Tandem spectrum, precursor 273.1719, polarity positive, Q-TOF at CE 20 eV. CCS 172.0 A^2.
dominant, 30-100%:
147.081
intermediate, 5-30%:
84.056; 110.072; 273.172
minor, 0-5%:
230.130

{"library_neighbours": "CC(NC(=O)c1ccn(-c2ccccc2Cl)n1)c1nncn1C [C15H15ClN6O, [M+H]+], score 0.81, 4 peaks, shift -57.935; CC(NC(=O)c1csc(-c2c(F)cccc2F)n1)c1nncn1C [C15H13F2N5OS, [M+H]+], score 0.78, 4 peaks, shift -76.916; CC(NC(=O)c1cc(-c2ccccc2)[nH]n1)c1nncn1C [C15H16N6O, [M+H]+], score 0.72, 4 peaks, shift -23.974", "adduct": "[M+H]+", "neutral_mass": "272.1637", "candidate_formulas": "C13H25N2O2P (-2.7 ppm), C15H20N4O (+3.4 ppm), C9H22F2N4O3 (-5.0 ppm), C14H24O5 (+8.3 ppm), C8H17FN10 (+9.0 ppm); 11 CHNOPSFCl formulas within 10 ppm", "formula": "C15H20N4O", "fragments": "147.081 C10H11O+, 110.072 C5H8N3+, 84.056 C3H6N3+", "rdbe": "8", "smiles": "CCCc1ccc(C(=O)NC(C)c2nncn2C)cc1", "name": "N-[1-(4-methyl-4H-1,2,4-triazol-3-yl)ethyl]-4-propylbenzamide"}
